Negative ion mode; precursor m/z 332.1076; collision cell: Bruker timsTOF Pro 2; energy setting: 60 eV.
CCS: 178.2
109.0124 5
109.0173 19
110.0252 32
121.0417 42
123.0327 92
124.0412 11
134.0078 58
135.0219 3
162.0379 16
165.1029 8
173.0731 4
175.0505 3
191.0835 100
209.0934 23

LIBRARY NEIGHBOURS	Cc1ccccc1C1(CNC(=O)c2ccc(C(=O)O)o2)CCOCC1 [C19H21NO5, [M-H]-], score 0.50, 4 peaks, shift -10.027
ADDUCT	[M-H]-
FORMULA	C16H19N3O3S
SMILES	CC(C)(CNC(=O)C12CCC(=O)N1c1ccccc1S2)C(N)=O
